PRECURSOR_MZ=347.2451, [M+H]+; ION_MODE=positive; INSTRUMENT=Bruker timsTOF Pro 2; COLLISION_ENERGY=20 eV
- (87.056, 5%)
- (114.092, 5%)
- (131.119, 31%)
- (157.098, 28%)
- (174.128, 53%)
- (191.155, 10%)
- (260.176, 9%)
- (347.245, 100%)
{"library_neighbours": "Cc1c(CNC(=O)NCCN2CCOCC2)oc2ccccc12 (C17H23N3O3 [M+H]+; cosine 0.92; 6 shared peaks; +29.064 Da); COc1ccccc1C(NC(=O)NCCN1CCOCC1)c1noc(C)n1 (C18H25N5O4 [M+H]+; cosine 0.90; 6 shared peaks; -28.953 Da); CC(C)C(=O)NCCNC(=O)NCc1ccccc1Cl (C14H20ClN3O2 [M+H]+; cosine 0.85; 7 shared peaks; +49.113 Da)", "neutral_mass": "346.2369", "formula": "C19H30N4O2", "fragments": "260.176 C15H22N3O+; 191.155 C12H19N2+; 174.128 C12H16N+; 157.098 C7H13N2O2+; 131.119 C6H15N2O+; 114.092 C6H12NO+; 87.056 C3H7N2O+", "smiles": "O=C(NCCN1CCOCC1)NC(C)c1cccc(N2CCCC2)c1"}
